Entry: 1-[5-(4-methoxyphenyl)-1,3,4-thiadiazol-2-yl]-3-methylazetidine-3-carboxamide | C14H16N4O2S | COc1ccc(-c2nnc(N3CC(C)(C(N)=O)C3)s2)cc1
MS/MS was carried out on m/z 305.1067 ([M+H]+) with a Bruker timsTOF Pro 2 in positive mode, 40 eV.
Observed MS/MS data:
- HIGH (> 30 %): 133.053; 220.055 [C10H10N3OS+]
- MID (5–30 %): 86.061 [C4H8NO+]; 151.022; 161.072
- LOW (≤ 5 %): 71.991; 103.042; 148.063; 166.033; 191.028 [C9H7N2OS+]; 205.031; 260.086 [C13H14N3OS+]
